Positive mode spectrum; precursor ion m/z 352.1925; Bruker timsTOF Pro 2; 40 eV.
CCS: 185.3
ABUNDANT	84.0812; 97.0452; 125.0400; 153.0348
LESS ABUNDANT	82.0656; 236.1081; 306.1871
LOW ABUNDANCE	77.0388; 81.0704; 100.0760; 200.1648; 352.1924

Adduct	[M+H]+
Formula	C19H26FNO4
Fragments	153.0348 C8H6FO2+, 125.0400 C7H6FO+, 84.0812 C5H10N+
Smiles	O=C(O)C(c1ccc(F)cc1)N1CCC(OCC2CCCCO2)CC1
